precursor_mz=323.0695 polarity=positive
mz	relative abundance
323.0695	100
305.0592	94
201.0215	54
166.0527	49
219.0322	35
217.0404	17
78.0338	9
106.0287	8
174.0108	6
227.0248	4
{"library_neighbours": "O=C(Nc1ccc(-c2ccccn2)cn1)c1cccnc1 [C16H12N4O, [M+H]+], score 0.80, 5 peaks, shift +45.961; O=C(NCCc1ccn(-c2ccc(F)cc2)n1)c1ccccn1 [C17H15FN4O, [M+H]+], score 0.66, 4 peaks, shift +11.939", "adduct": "[M+H]+", "formula": "C17H11ClN4O", "fragments": "305.0592 C17H10ClN4+; 201.0215 C11H6ClN2+; 166.0527 C11H6N2+", "class": "Indoles and derivatives / Pyridoindoles", "smiles": "n1cccc(C(=O)Nc2cc(Cl)cc3c2[nH]c2cnccc23)c1", "instrument": "Orbitrap ID-X", "collision_energy": "merged NCE 20/45/60"}
